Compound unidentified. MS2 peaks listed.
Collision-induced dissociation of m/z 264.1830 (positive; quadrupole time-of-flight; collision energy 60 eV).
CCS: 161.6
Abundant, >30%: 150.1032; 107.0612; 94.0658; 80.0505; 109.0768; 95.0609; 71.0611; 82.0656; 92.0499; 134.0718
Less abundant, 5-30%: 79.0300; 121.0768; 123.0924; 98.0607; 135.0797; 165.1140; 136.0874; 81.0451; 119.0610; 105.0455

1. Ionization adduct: [M+H]+
2. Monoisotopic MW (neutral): 263.1746
3. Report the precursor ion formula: C13H22N5O+
4. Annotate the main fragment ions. 150.1032 C8H12N3+, 109.0768 C6H9N2+, 107.0612 C6H7N2+, 95.0609 C5H7N2+, 80.0505 C5H6N+
5. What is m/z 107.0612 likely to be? C6H7N2+
6. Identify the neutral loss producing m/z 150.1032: C5H10N2O
7. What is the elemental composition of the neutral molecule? C13H21N5O
8. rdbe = 6
9. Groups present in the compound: aniline nitrogen; urea; pyrrolidine; pyrimidine
10. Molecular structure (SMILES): Cc1cc(CNC(=O)N2CCCC2)nc(N(C)C)n1
11. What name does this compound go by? N-{[2-(dimethylamino)-6-methylpyrimidin-4-yl]methyl}pyrrolidine-1-carboxamide
